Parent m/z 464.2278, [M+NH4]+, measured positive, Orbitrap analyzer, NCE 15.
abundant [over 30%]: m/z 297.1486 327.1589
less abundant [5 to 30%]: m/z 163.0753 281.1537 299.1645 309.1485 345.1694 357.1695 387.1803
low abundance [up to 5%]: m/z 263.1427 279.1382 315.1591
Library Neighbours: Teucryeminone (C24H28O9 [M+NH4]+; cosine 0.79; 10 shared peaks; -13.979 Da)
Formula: C24H30O8
Fragments: 387.1803 C22H27O6+, 357.1695 C21H25O5+, 327.1589 C20H23O4+, 309.1485 C20H21O3+, 299.1645 C19H23O3+, 297.1486 C19H21O3+, 281.1537 C19H21O2+, 163.0753 C10H11O2+
Class: Dicarboxylic acids and derivatives
Np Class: Terpenoids / Diterpenoids
Smiles: CC(=O)OCC12C(=O)CC(C)C3(CC(c4ccoc4)OC3OC(C)=O)C1CCCC21CO1
Name: Gnaphalidin
Reported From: Teucrium gnaphalodes
